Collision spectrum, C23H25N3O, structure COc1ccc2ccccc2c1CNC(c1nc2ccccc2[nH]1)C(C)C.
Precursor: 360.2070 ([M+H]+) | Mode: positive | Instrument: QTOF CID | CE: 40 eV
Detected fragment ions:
S (above 30% of base peak) at m/z 141.0706 [C11H9+], 171.0817 [C12H11O+].
M (5-30%) at m/z 143.0863 [C11H11+].
W (below 5%) at m/z 115.0548 [C9H7+].
